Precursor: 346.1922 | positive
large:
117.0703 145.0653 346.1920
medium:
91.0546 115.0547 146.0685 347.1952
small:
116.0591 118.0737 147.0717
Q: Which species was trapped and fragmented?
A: [M+H]+
Q: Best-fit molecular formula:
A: C22H23N3O
Q: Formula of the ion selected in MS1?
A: C22H24N3O+
Q: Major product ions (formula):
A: 145.0653 C10H9O+, 117.0703 C9H9+, 115.0547 C9H7+, 91.0546 C7H7+
Q: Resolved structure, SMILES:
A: O=C(c1ccc2c(c1)CCC2)N1CCC(c2nc3ccccc3[nH]2)CC1
Q: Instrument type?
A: Bruker timsTOF Pro 2
Q: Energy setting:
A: stepped 20/40/60 eV
Q: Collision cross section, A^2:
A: 187.2
